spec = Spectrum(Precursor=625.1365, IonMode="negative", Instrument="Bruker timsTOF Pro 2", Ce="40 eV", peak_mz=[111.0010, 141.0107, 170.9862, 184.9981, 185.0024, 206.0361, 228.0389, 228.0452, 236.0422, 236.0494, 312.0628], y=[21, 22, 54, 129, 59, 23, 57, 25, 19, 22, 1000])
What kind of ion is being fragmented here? [2M-H]-. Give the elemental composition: C14H16ClNO5. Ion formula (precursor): C28H31Cl2N2O10-. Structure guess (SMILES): COc1ccc(Cl)cc1C(=O)N1CCOC(CC(=O)O)C1.
